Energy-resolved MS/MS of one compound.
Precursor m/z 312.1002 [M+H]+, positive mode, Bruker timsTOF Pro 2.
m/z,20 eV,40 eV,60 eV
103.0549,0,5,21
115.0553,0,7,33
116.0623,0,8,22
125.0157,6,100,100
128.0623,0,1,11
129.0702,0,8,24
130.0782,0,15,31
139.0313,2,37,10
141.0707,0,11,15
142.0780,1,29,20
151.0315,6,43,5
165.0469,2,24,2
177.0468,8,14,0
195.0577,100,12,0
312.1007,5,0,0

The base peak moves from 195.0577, C11H12ClO+, at the lowest energy to 125.0157, C7H6Cl+, at the highest.
Determine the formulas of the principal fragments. 195.0577 C11H12ClO+, 177.0468 C11H10Cl+, 165.0469 C10H10Cl+, 151.0315 C9H8Cl+, 142.0780 C11H10+, 141.0707 C11H9+, 139.0313 C8H8Cl+, 130.0782 C10H10+. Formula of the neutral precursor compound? C15H18ClNO4. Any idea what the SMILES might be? CC(NC(=O)C1(c2ccccc2Cl)CCOCC1)C(=O)O.
